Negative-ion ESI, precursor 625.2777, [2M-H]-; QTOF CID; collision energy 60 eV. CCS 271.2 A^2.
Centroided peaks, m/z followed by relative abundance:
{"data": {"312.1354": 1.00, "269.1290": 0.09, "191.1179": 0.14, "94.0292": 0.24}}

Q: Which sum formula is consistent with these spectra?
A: C17H19N3O3
Q: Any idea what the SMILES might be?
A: CCN(CC)C(=O)c1ccc(NC(=O)c2ccc(=O)[nH]c2)cc1
Q: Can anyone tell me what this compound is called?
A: N-[4-(diethylcarbamoyl)phenyl]-6-oxo-1,6-dihydropyridine-3-carboxamide
